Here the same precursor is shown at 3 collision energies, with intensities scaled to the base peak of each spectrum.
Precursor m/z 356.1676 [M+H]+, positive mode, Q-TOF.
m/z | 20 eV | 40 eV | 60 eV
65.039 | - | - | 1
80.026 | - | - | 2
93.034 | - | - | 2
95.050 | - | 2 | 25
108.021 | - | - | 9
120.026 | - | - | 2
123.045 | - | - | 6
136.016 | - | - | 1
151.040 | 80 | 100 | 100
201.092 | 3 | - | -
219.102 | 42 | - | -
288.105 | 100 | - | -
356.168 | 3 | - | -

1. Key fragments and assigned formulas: 288.105 C13H16F2NO4+; 219.102 C13H15O3+; 95.050 C6H7O+
2. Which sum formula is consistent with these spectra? C18H23F2NO4
3. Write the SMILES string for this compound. COc1ccc(C(=O)N2CCOCC(F)(F)C2)c(OC2CCCC2)c1
